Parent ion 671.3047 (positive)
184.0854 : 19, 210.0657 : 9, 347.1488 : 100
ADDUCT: [2M+Na]+
FORMULA: C18H20N4O2
RDBE: 11
SMILES: COc1ccc(CNC(=O)NCCc2cn3ccccc3n2)cc1
INSTRUMENT: Bruker timsTOF Pro 2
COLLISION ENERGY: stepped 20/40/60 eV
CCS: 254.7
